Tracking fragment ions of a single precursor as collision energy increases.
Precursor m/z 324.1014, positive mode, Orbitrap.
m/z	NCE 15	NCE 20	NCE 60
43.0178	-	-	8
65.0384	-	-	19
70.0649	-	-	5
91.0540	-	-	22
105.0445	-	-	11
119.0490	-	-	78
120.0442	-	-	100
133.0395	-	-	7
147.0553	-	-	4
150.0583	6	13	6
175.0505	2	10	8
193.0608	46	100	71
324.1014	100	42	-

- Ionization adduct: [M+H]+
- What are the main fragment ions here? 175.0505 C9H7N2O2+; 150.0583 C5H12NO2S+; 105.0445 C6H5N2+; 65.0384 C5H5+
- So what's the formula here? C14H17N3O4S
- Molecular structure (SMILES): Cc1ccc(-c2cc(C(=O)N3CCC(S(C)(=O)=O)C3)n[nH]2)o1
